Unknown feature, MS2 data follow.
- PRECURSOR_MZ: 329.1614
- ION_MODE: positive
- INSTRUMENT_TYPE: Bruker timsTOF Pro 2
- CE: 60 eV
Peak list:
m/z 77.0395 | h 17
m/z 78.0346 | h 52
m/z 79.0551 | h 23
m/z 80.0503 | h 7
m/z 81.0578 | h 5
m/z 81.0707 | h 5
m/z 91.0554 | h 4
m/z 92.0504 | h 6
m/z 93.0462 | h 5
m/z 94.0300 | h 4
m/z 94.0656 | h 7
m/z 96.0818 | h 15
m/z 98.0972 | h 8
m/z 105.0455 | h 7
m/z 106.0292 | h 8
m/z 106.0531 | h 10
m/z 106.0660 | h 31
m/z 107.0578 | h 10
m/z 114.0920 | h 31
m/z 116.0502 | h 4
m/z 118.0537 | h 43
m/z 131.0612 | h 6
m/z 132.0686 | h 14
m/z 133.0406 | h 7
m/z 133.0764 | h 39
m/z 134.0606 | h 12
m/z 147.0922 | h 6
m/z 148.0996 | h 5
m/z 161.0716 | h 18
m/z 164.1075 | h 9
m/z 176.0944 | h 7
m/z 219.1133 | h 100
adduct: [M+H]+
formula: C17H20N4O3
smiles: C1(C)CN(c2ccc(C(=O)Nc3ncccc3O)cn2)CC(C)O1
